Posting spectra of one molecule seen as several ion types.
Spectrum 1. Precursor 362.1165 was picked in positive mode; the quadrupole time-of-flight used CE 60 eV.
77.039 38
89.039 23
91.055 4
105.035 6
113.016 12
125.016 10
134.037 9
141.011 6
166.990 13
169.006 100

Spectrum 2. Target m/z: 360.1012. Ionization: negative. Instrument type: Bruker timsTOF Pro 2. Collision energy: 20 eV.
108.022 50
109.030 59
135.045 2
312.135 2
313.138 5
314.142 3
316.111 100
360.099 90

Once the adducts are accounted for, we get 361.1092 from 362.1165 as [M+H]+; 361.1085 from 360.1012 as [M-H]-.
1. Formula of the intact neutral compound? C19H20ClNO4
2. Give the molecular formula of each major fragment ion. from the [M-H]- precursor, 316.111 C18H19ClNO2-, 109.030 C6H5O2-
3. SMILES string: c1ccc2c(c1)OCC(CN(CC)Cc1c(Cl)cccc1C(=O)O)O2
